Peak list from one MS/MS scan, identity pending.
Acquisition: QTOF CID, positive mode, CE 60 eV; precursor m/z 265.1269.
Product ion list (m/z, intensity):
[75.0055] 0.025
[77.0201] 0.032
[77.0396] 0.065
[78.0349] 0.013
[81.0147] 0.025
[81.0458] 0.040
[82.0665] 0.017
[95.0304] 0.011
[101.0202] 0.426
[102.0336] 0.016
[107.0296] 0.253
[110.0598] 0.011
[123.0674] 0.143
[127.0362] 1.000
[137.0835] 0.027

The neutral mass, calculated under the [M+H]+ assumption, is 265.1269 - 1.0073 = 264.1196 Da.
Considering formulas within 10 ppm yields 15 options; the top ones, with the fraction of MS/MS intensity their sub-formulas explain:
C8H12N10O +0.3 ppm, 63%
C10H15F3N4O -0.7 ppm, 87%
C8H20N6S2 +2.0 ppm, 51%
C13H14F2N4 +3.7 ppm, 100%
C10H18F2N4S -9.1 ppm, 87%
The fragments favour C13H14F2N4 (+3.7 ppm; RDBE 8).
Which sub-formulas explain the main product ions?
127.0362 C7H5F2+, loss of C6H10N4
123.0674 C5H7N4+, loss of C8H8F2
107.0296 C7H4F+, loss of C6H11FN4
77.0396 C6H5+, loss of C7H10F2N4; phenyl
Assign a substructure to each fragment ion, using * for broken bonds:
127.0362 *Cc1ccc(F)c(F)c1
123.0674 *Nc1nnc(C2CC2)n1*
Best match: Cn1c(NCc2ccc(F)c(F)c2)nnc1C1CC1 [C13H14F2N4]
Positional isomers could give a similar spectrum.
